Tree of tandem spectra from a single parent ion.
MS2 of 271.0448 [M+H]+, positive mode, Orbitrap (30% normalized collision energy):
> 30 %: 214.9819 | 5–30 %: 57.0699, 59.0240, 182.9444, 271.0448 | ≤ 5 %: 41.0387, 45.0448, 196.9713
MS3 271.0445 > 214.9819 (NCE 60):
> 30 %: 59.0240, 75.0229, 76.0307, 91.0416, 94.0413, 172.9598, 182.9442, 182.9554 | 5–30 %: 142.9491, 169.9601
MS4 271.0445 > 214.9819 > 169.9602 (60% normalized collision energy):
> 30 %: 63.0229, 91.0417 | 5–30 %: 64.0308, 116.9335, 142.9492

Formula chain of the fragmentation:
C11H16BrN2O+ -(C4H8)-> C7H8BrN2O+ -(CH3NO)-> C6H5BrN+
What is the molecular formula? C11H15BrN2O. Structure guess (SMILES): CCCCNNC(=O)c1ccc(Br)cc1.
